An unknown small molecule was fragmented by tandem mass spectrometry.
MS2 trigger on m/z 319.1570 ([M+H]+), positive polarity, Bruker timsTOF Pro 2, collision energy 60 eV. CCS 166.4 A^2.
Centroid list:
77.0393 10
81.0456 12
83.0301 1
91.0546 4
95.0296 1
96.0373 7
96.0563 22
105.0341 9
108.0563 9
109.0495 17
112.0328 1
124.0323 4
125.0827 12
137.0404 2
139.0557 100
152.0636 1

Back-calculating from [M+H]+, 319.1570 - 1.0073 yields a neutral mass of 318.1497 Da.
Tolerance 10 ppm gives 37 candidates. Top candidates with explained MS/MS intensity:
C9H19FN10S -0.5 ppm, 100%
C16H19FN4O2 +1.6 ppm, 100%
C13H20F2N4O3 -2.0 ppm, 100%
C11H20ClFN8 +4.3 ppm, 100%
C9H16F2N10O +6.5 ppm, 100%
Equally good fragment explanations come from C16H19FN4O2 and C9H19FN10S. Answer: C16H19FN4O2, with +1.6 ppm error and RDBE 9.
My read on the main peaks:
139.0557 C8H8FO+, loss of C8H12N4O
125.0827 C5H9N4+, loss of C11H11FO2
96.0373 C6H5F+, loss of C10H15N4O2
91.0546 C7H7+, loss of C9H13FN4O2; benzyl/tropylium
Substructures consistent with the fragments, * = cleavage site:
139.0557 *Cc1ccc(OC)c(F)c1
125.0827 *NCc1nccc(N)n1
96.0373 *c1ccc(*)c(F)c1
All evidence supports C16H19FN4O2 with the connectivity COc1ccc(CC(C)C(=O)NCc2nccc(N)n2)cc1F.
